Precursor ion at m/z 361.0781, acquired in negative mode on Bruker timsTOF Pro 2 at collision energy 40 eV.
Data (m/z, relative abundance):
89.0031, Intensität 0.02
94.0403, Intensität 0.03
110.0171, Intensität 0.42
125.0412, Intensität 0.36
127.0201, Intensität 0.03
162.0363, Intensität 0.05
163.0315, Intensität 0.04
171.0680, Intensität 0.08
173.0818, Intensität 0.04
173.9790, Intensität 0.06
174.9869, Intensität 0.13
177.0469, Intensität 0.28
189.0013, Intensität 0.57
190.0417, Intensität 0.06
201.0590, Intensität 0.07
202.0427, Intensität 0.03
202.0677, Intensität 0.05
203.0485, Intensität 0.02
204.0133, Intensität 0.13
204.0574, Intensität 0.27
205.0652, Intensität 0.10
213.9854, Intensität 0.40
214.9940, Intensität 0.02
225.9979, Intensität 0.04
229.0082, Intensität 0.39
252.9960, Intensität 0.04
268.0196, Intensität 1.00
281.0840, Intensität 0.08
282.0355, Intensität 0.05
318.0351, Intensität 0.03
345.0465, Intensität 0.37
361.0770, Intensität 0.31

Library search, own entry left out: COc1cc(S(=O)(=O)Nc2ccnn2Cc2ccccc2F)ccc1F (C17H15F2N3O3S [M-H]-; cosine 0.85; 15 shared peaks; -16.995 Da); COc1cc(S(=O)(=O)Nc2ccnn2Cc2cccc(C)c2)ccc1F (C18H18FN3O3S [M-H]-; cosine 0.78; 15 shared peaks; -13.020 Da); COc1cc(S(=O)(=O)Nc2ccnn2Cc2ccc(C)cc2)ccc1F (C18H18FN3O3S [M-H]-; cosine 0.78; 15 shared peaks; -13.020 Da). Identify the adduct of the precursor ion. [M-H]-. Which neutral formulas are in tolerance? C15H22O6S2 (-1.1 ppm), C15H23Cl2F3S (+1.1 ppm), C16H15FN4O3S (+1.3 ppm), C11H10N10O5 (+5.0 ppm), C13H16ClF5N2O2 (+9.2 ppm); 132 CHNOPSFCl formulas within 10 ppm. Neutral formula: C16H15FN4O3S. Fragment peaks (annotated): 345.0465 C15H10FN4O3S-, 268.0196 C10H7FN3O3S-, 204.0133 C7H7FNO3S-, 174.9869 C6H4FO3S-, 125.0412 C7H6FO-. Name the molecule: 4-fluoro-3-methoxy-N-{1-[(pyridin-2-yl)methyl]-1H-pyrazol-5-yl}benzene-1-sulfonamide. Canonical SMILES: COc1cc(S(=O)(=O)Nc2ccnn2Cc2ccccn2)ccc1F.
